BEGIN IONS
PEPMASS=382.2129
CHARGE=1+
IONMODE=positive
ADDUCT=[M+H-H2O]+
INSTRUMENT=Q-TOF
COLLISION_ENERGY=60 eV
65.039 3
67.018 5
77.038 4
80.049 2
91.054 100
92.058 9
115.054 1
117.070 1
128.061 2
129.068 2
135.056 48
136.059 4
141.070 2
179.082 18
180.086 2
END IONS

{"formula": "C22H29N3O4", "smiles": "CC1Cc2c(C(=O)N(Cc3ccccc3)CC3(O)CCOCC3)n[nH]c2C(C)O1"}
